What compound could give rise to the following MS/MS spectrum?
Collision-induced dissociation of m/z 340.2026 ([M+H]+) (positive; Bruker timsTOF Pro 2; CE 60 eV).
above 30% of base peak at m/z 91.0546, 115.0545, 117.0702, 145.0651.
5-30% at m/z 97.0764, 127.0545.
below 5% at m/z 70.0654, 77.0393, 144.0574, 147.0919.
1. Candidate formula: C20H25N3O2
2. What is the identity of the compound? 2-[(2S,4R)-1-[(2H-chromen-3-yl)methyl]-4-methoxypyrrolidin-2-yl]-4,5-dimethyl-1H-imidazole
3. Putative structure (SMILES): COC1CC(c2nc(C)c(C)[nH]2)N(CC2=Cc3ccccc3OC2)C1
